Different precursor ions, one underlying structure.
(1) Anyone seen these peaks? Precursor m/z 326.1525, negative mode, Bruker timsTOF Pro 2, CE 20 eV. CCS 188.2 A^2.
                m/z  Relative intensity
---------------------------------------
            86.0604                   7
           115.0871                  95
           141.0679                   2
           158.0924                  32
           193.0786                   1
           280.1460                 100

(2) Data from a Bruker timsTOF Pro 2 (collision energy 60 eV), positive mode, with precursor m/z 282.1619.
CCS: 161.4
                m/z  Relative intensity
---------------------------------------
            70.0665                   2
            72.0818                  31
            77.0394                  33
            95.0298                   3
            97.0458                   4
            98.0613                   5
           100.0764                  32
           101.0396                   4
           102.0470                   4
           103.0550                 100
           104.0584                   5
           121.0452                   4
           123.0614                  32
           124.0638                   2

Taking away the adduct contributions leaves 281.1543 from 326.1525 as [M+HCOO]-, 281.1546 from 282.1619 as [M+H]+.
- Deduce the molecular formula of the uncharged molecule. C14H20FN3O2
- Which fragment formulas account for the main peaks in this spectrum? from the [M+HCOO]- precursor, 280.1460 C14H19FN3O2-, 158.0924 C6H12N3O2-, 115.0871 C5H11N2O-, 86.0604 C4H8NO-
- Give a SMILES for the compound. CC(C)(CNC(=O)NCCc1ccc(F)cc1)C(N)=O
